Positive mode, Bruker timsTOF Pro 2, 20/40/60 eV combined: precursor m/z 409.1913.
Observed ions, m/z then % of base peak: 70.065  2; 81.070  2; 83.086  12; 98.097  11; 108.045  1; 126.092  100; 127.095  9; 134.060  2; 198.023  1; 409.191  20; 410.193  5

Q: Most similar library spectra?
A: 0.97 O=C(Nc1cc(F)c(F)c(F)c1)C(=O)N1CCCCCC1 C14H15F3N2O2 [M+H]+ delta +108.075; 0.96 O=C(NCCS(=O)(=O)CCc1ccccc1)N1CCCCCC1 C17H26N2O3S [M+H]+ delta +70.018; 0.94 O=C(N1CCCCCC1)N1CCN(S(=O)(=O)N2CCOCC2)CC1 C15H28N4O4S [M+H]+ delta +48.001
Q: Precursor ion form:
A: [M+H]+
Q: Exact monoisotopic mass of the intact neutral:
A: 408.1831
Q: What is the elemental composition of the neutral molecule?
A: C19H28N4O4S
Q: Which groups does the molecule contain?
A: amide; sulfonamide; urea; benzene ring; piperazine
Q: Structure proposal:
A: C1CN(C(=O)N2CCCCCC2)CCN1S(=O)(=O)c1ccc(NC(C)=O)cc1
